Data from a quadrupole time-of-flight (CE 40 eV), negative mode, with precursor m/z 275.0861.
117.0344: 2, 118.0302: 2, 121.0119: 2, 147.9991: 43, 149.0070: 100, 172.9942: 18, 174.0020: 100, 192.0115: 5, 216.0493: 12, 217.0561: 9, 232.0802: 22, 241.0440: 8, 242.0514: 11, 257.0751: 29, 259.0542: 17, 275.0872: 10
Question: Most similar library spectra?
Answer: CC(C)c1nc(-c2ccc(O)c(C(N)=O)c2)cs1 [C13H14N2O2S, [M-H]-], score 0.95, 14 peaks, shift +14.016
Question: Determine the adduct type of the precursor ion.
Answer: [M-H]-
Question: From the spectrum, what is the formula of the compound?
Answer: C14H16N2O2S
Question: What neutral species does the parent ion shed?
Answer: H2O (water) to 257.0751; CHNO (isocyanic acid) to 232.0802
Question: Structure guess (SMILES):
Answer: CC(C)(C)c1nc(-c2ccc(O)c(C(N)=O)c2)cs1
